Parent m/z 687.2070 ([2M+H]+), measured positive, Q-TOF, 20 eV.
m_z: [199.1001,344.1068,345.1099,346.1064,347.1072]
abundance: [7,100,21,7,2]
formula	C17H17N3O3S
rdbe	11
